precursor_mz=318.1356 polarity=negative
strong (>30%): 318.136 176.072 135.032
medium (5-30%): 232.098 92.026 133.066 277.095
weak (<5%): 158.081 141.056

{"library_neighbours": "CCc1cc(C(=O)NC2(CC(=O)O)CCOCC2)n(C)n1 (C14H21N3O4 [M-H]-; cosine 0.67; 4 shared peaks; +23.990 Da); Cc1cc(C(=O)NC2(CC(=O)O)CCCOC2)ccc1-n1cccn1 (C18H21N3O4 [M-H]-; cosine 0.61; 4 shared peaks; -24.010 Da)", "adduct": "[M-H]-", "formula": "C17H21NO5", "fragments": "277.095 C14H15NO5-; 232.098 C13H14NO3-; 176.072 C10H10NO2-; 158.081 C7H12NO3-; 133.066 C9H9O-; 92.026 C6H4O-", "smiles": "c1(C(=O)NC2(CC(=O)O)CCOCC2)ccc(OCC=C)cc1", "instrument": "Bruker timsTOF Pro 2", "collision_energy": "stepped 20/40/60 eV", "ccs": "188.9"}
